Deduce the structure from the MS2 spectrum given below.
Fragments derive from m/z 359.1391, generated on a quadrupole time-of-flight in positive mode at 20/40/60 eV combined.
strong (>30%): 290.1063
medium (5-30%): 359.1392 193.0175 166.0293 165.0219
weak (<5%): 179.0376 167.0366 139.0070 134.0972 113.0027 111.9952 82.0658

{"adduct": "[M+H]+", "formula": "C17H19ClN6O", "name": "7-chloro-2-({4-[(1H-1,2,3-triazol-1-yl)methyl]piperidin-1-yl}methyl)-4H-pyrido[1,2-a]pyrimidin-4-one", "smiles": "O=c1cc(CN2CCC(Cn3ccnn3)CC2)nc2ccc(Cl)cn12"}
